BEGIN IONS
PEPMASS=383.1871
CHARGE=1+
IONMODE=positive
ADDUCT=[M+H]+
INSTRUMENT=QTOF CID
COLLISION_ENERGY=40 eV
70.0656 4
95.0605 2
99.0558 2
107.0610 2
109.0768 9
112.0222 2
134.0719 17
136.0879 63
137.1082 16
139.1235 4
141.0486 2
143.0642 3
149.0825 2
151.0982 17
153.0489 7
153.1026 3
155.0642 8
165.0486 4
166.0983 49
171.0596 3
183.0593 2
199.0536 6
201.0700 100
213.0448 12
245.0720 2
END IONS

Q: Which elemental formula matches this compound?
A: C16H26N6O3S
Q: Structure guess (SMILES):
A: CCc1nn(C)c(CC)c1S(=O)(=O)NC1CCCn2nc(COC)nc21
